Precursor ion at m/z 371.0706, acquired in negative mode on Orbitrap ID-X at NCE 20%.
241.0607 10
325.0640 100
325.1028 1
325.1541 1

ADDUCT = [M+HCOO]-
FORMULA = C17H14N2O3S
FRAGMENTS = 325.0640 C17H13N2O3S-, 241.0607 C13H9N2O3-
SMILES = O=C(NCc1ccco1)c1cccc(NC(=O)c2cccs2)c1
